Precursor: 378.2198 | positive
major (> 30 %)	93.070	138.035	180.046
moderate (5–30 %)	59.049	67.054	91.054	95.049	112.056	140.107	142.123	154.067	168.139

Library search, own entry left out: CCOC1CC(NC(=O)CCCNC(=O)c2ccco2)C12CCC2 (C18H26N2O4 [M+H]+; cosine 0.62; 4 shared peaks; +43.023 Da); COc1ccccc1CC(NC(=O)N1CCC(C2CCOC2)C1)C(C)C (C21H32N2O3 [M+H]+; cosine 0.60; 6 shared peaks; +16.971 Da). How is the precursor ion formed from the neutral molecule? [M+H]+. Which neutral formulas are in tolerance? C12H27N9O5 (-2.6 ppm), C20H28FN3O3 (+2.8 ppm), C18H25F2N7 (-3.8 ppm); 25 CHNOPSFCl formulas within 5 ppm. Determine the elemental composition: C20H28FN3O3. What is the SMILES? C(C)(=O)Nc1ccc(C(=O)N(C)C2CC3CCC(C2)N3CCOC)cc1F. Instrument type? Orbitrap ID-X. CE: NCE 60.
